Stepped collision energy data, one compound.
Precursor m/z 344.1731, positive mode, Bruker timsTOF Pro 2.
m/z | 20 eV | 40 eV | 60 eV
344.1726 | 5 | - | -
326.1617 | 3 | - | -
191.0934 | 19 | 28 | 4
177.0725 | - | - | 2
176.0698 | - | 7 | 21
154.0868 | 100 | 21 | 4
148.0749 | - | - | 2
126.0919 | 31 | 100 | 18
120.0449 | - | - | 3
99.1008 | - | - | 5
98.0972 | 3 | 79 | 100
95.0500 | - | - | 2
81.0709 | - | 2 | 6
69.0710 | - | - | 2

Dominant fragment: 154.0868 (C8H12NO2+) at low energy, 98.0972 (C6H12N+) at high energy.
Question: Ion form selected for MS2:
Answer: [M+H]+
Question: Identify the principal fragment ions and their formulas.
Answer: 191.0934 C9H11N4O+, 154.0868 C8H12NO2+, 126.0919 C7H12NO+, 98.0972 C6H12N+
Question: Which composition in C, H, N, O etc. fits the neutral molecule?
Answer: C17H21N5O3
Question: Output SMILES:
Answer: COc1ccccc1-c1nnc(NC(=O)CN2CCCCCC2=O)[nH]1
